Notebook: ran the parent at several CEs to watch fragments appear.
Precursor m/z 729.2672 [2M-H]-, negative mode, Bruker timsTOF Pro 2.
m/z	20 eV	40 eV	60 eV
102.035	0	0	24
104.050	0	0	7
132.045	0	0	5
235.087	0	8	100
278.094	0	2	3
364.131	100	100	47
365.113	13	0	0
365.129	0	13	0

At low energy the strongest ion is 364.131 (C20H18N3O4-), but at high energy 235.087 (C15H11N2O-) outgrows it.
FORMULA: C20H19N3O4
SMILES: CC(CNC(=O)c1nn(Cc2ccccc2)c(=O)c2ccccc12)C(=O)O
